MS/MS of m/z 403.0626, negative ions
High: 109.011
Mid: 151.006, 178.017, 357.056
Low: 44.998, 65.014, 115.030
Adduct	[M+HCOO]-
Formula	C17H15ClN4OS
Fragments	357.056 C17H14ClN4OS-, 178.017 C8H5ClN3-, 109.011 C6H5S-
Rdbe	12
Smiles	c1ccc(SCCNC(=O)c2cc(-n3cnnc3)ccc2Cl)cc1
Instrument	Orbitrap ID-X, MSn scans merged into one pseudo-MS2
Collision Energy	merged NCE 15/20/40/60
